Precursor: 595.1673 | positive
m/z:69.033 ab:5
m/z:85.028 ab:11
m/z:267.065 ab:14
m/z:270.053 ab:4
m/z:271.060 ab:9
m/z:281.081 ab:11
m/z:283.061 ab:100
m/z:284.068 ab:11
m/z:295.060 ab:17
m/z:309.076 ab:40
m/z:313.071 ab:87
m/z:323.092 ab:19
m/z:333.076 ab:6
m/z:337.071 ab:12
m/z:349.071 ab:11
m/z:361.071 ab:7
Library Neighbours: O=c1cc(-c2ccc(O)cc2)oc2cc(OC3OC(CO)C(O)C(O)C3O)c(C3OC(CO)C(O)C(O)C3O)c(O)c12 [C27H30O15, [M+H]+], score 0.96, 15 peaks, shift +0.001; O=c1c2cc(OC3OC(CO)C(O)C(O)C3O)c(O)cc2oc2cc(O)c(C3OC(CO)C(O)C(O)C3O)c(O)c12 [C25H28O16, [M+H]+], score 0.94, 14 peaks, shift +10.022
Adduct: [M+H]+
Formula: C27H30O15
Precursor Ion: C27H31O15+
Fragments: 349.071 C20H13O6+, 337.071 C19H13O6+, 313.071 C17H13O6+, 309.076 C18H13O5+, 295.060 C17H11O5+, 283.061 C16H11O5+, 281.081 C17H13O4+, 267.065 C16H11O4+
Rdbe: 13
Class: Phenylpropanoids and polyketides / Flavonoids
Np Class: Shikimates and Phenylpropanoids; Flavonoids; Flavones
Name: Meloside A
Smiles: OC1C(O)C(CO)OC(c2c(O)cc3oc(-c4ccc(O)cc4)cc(=O)c3c2O)C1OC1OC(CO)C(O)C(O)C1O
Reported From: Cucumis sativus, Cucumis melo
Instrument: Orbitrap ID-X
Collision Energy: 60% (normalized)
